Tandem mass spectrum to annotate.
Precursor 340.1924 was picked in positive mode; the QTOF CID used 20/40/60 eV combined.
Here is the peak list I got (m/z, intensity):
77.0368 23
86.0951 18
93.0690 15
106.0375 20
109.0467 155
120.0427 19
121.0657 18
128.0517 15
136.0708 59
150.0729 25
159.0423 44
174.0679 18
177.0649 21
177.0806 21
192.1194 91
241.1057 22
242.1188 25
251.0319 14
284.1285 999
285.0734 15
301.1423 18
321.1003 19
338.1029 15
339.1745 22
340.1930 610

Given [M+Na]+, one obtains M = 340.1924 - 22.9892 = 317.2032 Da.
Exam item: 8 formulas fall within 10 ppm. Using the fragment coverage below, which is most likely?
C16H29ClFN3 -0.7 ppm, 65%
C14H25F2N5O +1.5 ppm, 25%
C17H24FN5 +5.1 ppm, 88%
C16H28FNO4 +9.3 ppm, 66%
The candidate C17H24FN5 wins on explained fragment intensity; error +5.1 ppm, RDBE 8.
Explained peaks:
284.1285 C13H16FN5Na+, loss of butene (C4H8)
192.1194 C12H15FN+, loss of C5H9N4Na
Assigned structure n1nc(CN(Cc2cccc(F)c2)C2CCC2)n(C(C)(C)C)n1; molecular formula C17H24FN5.
